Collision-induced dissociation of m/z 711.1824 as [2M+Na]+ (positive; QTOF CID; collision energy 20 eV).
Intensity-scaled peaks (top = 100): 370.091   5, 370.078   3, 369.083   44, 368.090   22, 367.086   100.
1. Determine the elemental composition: C15H21ClN2O3S
